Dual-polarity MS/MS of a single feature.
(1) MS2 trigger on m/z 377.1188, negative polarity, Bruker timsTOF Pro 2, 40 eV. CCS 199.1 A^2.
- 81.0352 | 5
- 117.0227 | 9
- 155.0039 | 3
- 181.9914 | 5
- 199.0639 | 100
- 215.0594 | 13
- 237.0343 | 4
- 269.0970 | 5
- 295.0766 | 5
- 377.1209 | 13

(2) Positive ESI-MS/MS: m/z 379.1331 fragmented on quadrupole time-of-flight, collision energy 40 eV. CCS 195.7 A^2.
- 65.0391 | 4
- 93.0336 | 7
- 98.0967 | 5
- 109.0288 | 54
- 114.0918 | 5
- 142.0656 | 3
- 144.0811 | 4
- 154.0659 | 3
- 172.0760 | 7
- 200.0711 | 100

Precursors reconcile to 378.1261 from 377.1188 as [M-H]-; 378.1258 from 379.1331 as [M+H]+.
- What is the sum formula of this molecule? C18H22N2O5S
- Identify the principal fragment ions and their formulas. from the [M+H]+ precursor, 200.0711 C12H10NO2+, 172.0760 C11H10NO+, 109.0288 C6H5O2+, 98.0967 C6H12N+, 93.0336 C6H5O+
- Common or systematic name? N-{4-[(2,6-dimethylmorpholin-4-yl)sulfonyl]phenyl}-5-methylfuran-2-carboxamide
- Give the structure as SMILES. Cc1ccc(C(=O)Nc2ccc(S(=O)(=O)N3CC(C)OC(C)C3)cc2)o1
